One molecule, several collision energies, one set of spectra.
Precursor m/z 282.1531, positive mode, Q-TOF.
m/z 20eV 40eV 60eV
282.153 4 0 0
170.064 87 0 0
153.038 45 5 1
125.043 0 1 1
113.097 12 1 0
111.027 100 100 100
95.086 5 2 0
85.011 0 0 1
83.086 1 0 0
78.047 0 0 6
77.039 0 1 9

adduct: [M+H]+
formula: C15H23NO2S
smiles: CCC1(NC(=O)CCc2ccc(C)s2)CCOCC1
